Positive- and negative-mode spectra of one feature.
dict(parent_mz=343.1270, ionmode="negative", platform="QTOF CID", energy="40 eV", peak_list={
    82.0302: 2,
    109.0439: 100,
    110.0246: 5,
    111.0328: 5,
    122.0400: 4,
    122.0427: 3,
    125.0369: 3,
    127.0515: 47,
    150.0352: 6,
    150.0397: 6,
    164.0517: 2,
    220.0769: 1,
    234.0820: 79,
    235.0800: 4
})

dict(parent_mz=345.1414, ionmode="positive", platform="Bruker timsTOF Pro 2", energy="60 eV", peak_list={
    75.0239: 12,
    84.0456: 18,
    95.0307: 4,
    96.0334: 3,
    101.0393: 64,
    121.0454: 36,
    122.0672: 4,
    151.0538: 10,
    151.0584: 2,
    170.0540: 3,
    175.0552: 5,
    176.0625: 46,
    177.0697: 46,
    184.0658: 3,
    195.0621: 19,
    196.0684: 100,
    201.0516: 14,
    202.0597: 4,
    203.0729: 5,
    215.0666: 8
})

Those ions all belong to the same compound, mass 344.1343 from 343.1270 as [M-H]-; 344.1341 from 345.1414 as [M+H]+.
1. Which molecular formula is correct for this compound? C19H18F2N2O2
2. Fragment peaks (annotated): from the [M-H]- precursor, 234.0820 C12H11FN2O2-, 127.0515 C5H7N2O2-, 122.0400 C7H5FN-, 111.0328 C5H5NO2-, 110.0246 C5H4NO2-
3. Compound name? (2R)-N-[1,2-bis(3-fluorophenyl)ethyl]-5-oxopyrrolidine-2-carboxamide
4. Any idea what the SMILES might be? O=C1CCC(C(=O)NC(Cc2cccc(F)c2)c2cccc(F)c2)N1
